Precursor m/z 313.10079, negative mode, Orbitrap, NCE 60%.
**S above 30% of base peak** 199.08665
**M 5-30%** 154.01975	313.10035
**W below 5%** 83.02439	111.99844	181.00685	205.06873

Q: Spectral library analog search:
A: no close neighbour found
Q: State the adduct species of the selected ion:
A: [M-H]-
Q: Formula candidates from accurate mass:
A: C19H19ClO2 (+2.3 ppm), C17H18N2O2S (-2.6 ppm), C15H12F2N6 (-3.5 ppm); 28 CHNOPSFCl formulas within 5 ppm
Q: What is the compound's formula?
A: C17H18N2O2S
Q: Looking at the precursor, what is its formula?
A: C17H17N2O2S-
Q: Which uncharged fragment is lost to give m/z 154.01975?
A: C11H11O
Q: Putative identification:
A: N-(5-acetyl-4-methyl-1,3-thiazol-2-yl)-5,6,7,8-tetrahydronaphthalene-2-carboxamide
Q: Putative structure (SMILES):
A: CC(=O)c1sc(NC(=O)c2ccc3c(c2)CCCC3)nc1C
